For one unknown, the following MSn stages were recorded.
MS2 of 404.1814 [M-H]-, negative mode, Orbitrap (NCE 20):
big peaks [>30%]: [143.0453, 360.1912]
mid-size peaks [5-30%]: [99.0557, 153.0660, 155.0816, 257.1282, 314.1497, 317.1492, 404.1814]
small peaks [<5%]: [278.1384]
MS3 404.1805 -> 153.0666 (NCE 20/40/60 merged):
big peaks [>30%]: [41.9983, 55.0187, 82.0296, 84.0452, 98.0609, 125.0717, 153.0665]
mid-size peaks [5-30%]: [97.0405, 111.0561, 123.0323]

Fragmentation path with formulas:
C20H26N3O6- -(C13H17NO4)-> C7H9N2O2-
Question: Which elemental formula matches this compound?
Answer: C20H27N3O6
Question: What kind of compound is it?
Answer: Carboxylic acids and derivatives / Amino acids, peptides, and analogues
Question: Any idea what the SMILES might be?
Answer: CCOC(=O)C(CCc1ccccc1)NC(C)C(=O)N1C(=O)N(C)CC1C(=O)O
Question: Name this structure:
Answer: imidapril
